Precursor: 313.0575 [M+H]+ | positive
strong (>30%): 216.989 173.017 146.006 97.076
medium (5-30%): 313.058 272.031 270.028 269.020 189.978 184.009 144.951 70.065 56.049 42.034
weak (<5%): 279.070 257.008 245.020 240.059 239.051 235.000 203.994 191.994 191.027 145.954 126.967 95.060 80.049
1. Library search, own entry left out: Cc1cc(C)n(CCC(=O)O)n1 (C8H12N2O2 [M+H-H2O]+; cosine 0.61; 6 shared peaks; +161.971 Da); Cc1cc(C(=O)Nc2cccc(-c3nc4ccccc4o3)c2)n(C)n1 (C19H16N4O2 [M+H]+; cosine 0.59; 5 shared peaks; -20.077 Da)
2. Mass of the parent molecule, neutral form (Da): 312.0503
3. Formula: C15H12N4S2
4. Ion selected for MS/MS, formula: C15H13N4S2+
5. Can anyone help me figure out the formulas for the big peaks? 216.989 C10H5N2S2+, 97.076 C5H9N2+, 80.049 C5H6N+
6. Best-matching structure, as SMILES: Cc1cc(C)n(-c2ncnc3scc(-c4cccs4)c23)n1
7. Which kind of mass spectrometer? Orbitrap ID-X
8. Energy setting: NCE 60%
